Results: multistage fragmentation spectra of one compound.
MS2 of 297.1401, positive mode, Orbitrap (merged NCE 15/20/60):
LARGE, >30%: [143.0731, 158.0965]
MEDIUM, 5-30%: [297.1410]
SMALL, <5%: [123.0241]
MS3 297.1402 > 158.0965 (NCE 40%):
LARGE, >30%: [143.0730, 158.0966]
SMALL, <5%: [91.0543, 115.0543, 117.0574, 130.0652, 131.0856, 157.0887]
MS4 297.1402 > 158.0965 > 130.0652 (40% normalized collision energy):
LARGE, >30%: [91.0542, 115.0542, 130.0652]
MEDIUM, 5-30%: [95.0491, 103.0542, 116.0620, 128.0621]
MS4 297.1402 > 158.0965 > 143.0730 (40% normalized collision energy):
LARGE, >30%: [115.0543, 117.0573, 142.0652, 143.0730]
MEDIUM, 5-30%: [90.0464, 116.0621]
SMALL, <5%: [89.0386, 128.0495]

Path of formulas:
C18H18FN2O+ -(C7H6FNO)-> C11H12N+ -(C2H4)-> C9H8N+
C18H18FN2O+ -(C7H6FNO)-> C11H12N+ -(CH3)-> C10H9N+
What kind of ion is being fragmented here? [M+H]+. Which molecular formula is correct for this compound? C18H17FN2O. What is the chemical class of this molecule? Indoles. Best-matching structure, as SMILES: Cc1[nH]c2ccccc2c1CCNC(=O)c1ccccc1F.
